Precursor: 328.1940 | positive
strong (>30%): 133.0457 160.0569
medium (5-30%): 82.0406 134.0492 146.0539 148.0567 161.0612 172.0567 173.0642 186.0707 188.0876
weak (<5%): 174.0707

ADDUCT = [M+H]+
FORMULA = C18H22FN5
FRAGMENTS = 172.0567 C11H7FN+, 160.0569 C10H7FN+, 148.0567 C9H7FN+, 146.0539 C10H7F+, 133.0457 C9H6F+
SMILES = C1(c2c[nH]c3ccc(F)cc23)CCN(Cc2cnnn2CC)CC1
INSTRUMENT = Bruker timsTOF Pro 2
COLLISION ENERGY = 60 eV
CCS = 185.9
